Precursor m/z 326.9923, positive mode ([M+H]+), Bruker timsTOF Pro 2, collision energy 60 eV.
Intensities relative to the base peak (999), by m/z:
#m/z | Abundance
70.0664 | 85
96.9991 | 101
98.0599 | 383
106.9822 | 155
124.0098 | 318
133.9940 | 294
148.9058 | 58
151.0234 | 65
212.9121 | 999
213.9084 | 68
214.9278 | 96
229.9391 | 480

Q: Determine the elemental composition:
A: C11H11BrN4OS
Q: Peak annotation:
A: 229.9391 C6H5BrN3S+, 212.9121 C6H2BrN2S+, 98.0599 C5H8NO+
Q: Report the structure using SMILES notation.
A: CN1CC(Nc2ncnc3cc(Br)sc23)CC1=O
